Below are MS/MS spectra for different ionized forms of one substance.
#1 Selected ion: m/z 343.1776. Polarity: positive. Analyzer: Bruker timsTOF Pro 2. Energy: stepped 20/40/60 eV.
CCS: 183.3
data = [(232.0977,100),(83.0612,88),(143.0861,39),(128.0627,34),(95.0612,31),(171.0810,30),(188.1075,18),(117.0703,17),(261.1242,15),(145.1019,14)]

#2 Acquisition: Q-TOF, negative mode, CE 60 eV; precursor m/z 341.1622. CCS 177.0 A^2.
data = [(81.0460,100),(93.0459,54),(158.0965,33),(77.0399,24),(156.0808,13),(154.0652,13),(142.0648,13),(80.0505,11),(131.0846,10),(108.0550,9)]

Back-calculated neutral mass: 342.1703 from 343.1776 as [M+H]+; 342.1695 from 341.1622 as [M-H]-.
Question: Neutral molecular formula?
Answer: C18H22N4O3
Question: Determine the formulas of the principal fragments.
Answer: from the [M-H]- precursor, 158.0965 C11H12N-, 156.0808 C11H10N-, 93.0459 C5H5N2-, 81.0460 C4H5N2-, 77.0399 C6H5-
Question: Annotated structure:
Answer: Cc1n[nH]cc1CNC(=O)N1CCC(c2ccccc2C(=O)O)CC1
